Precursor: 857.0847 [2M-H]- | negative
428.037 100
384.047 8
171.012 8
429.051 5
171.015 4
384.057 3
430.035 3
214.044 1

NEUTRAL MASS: 429.0453
FORMULA: C19H15N3O5S2
SMILES: COc1ccc(C(=O)O)cc1S(=O)(=O)Nc1ccc(-c2cn3ccsc3n2)cc1
INSTRUMENT: Bruker timsTOF Pro 2
COLLISION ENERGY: 40 eV
CCS: 266.8
